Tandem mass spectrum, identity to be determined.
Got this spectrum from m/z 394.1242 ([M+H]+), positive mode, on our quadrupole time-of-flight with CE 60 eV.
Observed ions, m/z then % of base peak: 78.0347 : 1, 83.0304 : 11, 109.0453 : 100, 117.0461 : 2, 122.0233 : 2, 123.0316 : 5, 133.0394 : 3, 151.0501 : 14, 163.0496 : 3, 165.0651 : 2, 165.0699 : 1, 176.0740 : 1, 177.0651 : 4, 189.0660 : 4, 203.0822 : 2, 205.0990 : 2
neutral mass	393.1159
precursor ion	C18H21FN3O4S+
diagnostic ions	109.0453 = fluorobenzyl
formula	C18H20FN3O4S
rdbe	10
groups	carboxylic acid; aniline nitrogen; sulfonamide; benzene ring; pyridine; piperidine; aryl fluoride
smiles	O=C(O)c1ccc(N2CCC(NS(=O)(=O)Cc3ccc(F)cc3)CC2)nc1
